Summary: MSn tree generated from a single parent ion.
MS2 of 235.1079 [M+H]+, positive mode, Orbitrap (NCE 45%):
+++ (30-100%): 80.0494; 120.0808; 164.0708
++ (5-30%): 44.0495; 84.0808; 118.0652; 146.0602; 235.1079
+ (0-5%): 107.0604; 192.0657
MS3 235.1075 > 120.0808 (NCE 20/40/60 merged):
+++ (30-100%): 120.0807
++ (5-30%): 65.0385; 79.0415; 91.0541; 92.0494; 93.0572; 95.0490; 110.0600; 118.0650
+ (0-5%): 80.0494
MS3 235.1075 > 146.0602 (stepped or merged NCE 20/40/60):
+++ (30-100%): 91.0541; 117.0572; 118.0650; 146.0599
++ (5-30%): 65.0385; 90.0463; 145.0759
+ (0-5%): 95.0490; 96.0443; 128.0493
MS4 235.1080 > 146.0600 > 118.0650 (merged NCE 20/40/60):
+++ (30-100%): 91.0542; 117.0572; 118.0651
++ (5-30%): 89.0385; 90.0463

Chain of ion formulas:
C12H15N2O3+ -(C4H5NO3)-> C8H10N+
C12H15N2O3+ -(C3H7NO2)-> C9H8NO+ -(CO)-> C8H8N+
FORMULA: C12H14N2O3
SMILES: CCN1C(=O)CC(C(=O)O)C1c1cccnc1
